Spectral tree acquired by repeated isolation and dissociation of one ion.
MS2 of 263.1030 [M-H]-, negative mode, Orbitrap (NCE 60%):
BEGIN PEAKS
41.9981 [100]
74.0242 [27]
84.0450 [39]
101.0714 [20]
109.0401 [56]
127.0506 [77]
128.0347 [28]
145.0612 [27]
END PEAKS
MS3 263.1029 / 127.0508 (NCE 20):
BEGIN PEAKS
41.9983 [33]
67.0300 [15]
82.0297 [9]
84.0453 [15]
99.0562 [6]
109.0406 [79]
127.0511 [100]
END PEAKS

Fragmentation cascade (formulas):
C13H15N2O4-, minus C8H8O2 gives C5H7N2O2-
Q: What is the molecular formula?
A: C13H16N2O4
Q: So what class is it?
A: Carboxylic acids and derivatives / Amino acids, peptides, and analogues
Q: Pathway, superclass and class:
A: Amino acids and Peptides > Small peptides
Q: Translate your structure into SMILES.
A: NC(=O)CCC(NC(=O)Cc1ccccc1)C(=O)O
Q: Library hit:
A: Phenylacetylglutamine
Q: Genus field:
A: Homo
